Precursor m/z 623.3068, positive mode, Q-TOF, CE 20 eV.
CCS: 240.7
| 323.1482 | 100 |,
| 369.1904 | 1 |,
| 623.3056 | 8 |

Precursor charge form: [2M+Na]+
Exact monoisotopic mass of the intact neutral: 300.1586
Molecular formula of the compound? C16H20N4O2
Identify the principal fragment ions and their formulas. 323.1482 C16H20N4NaO2+
